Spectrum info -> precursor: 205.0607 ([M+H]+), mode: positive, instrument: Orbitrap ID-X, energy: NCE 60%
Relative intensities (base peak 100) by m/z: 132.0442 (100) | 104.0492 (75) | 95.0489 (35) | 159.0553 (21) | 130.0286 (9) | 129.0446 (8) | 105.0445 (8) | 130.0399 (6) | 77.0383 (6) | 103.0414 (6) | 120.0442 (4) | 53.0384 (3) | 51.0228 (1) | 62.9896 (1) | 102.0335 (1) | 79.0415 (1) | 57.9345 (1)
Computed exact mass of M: 204.0535
Determine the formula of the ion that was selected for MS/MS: C10H9N2O3+
Exercise: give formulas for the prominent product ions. 159.0553 C9H7N2O+; 130.0286 C8H4NO+; 129.0446 C8H5N2+
Fragment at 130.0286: C8H4NO+
What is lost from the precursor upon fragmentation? CH2O2 (formic acid (or H2O + CO)) to 159.0553
Peaks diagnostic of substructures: 77.0383 = phenyl
What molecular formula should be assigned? C10H8N2O3
double_bond_equivalents: 8
Key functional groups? carboxylic acid, benzene ring
What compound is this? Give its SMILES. O=C(O)Cn1ncc2ccccc2c1=O
